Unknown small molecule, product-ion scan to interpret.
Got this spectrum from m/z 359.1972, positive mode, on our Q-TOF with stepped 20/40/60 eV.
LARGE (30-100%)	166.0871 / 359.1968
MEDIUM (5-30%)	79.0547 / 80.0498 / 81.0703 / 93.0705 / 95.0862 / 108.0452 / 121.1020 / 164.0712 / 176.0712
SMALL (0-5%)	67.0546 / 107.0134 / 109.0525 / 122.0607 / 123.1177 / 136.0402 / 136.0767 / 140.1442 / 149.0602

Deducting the [M+H]+ adduct from the precursor gives 359.1972 - 1.0073 = 358.1899 Da.
55 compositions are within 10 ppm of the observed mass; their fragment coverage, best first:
C13H26N8O2S -0.1 ppm, 100%
C20H26N2O4 +1.9 ppm, 100%
C14H27N6O3P +4.7 ppm, 100%
C13H23FN8O3 +6.2 ppm, 100%
Equal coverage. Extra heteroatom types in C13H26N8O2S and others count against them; C20H26N2O4 stands (+1.9 ppm, RDBE 9).
With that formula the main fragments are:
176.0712 C10H10NO2+, loss of C10H17NO2
166.0871 C9H12NO2+, loss of C11H15NO2
164.0712 C9H10NO2+, loss of C11H17NO2
121.1020 C9H13+, loss of C11H14N2O4
81.0703 C6H9+, loss of C14H18N2O4
Which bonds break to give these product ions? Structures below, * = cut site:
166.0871 *Nc1ccc2c(c1)OCCCO2
164.0712 *Nc1ccc2c(c1)OCCCO2
121.1020 *CCC1CC2CCC1C2
81.0703 *CC1CCC(*)C1
ID: O=C(NCCC1CC2CCC1C2)C(=O)Nc1ccc2c(c1)OCCCO2  FORMULA: C20H26N2O4
